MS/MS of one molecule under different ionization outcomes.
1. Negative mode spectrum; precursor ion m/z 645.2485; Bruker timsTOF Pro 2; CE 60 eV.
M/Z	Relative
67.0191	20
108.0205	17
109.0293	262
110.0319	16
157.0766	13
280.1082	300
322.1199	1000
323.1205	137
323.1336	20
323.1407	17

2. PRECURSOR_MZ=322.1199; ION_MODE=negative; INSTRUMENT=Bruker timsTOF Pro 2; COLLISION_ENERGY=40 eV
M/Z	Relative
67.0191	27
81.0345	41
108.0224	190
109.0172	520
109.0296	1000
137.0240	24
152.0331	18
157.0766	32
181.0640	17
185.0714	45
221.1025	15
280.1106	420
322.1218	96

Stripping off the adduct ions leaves 323.1279 from 645.2485 as [2M-H]-, 323.1272 from 322.1199 as [M-H]-.
1. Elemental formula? C18H17N3O3
2. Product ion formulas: from the [2M-H]- precursor, 322.1199 C18H16N3O3-; 280.1082 C16H14N3O2-; 109.0293 C6H5O2-
3. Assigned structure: Cn1cc(-c2cccc(CNC(=O)c3cc(O)cc(O)c3)c2)cn1
